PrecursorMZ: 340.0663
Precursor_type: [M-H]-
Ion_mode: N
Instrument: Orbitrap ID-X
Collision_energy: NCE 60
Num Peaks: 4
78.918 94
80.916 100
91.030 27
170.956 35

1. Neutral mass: 341.0739
2. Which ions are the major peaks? 170.956 C5H4BrN2-, 91.030 C5H3N2-, 78.918 Br-
3. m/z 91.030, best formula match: C5H3N2-
4. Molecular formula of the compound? C14H20BrN3O2
5. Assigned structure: CC(C)CC1COCCN1C(=O)Nc1ccncc1Br
